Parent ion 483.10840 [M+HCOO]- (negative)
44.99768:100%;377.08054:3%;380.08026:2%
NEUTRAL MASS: 438.1095
CANDIDATE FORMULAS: C22H19ClN4O4 (+1.6 ppm), C20H18N6O4S (-1.9 ppm), C11H17F6N8O2P (-3.3 ppm); 141 CHNOPSFCl formulas within 5 ppm
FORMULA: C22H19ClN4O4
SMILES: c1cnc2nc(-c3cccc(NCc4cc(Cl)c(OCC(N)=O)c(OC)c4)c3)oc2c1
INSTRUMENT: Orbitrap ID-X
COLLISION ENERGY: 20% (normalized)
